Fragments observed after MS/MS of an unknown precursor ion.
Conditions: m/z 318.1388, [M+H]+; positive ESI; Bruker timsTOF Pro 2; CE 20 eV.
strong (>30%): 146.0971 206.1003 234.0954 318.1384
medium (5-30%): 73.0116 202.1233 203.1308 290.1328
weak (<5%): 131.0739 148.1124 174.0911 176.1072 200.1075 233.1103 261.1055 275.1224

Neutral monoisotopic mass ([M+H]+): 318.1388 - 1.0073 = 317.1315 Da
Entry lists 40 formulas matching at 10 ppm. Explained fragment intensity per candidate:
C15H19N5OS +1.6 ppm, 100%
C12H20FN5O2S -2.1 ppm, 100%
C13H24N3O2PS -3.7 ppm, 99%
C12H17F2N5O3 +5.0 ppm, 96%
Coverage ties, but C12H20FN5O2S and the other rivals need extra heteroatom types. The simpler C15H19N5OS is right (+1.6 ppm; RDBE 9).
MS2 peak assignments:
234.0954 C13H16NOS+, loss of C2H4N4
206.1003 C12H16NS+, loss of C3H4N4O
202.1233 C13H16NO+, loss of C2H4N4S
176.1072 C11H14NO+, loss of C4H6N4S
148.1124 C10H14N+, loss of C5H6N4OS
146.0971 C10H12N+, loss of C5H8N4OS
73.0116 C3H5S+, loss of C12H15N5O
Observed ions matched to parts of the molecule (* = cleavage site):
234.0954 *SC1CCN(c2c(C)cc(C)cc2C)C1=O
202.1233 *C1CCN(c2c(C)cc(C)cc2C)C1=O
176.1072 *CN(C(*)=O)c1c(C)cc(C)cc1C
148.1124 *CN(*)c1c(C)cc(C)cc1C
It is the C15H19N5OS compound drawn as Cc1cc(C)c(N2CCC(Sc3nnnn3C)C2=O)c(C)c1.
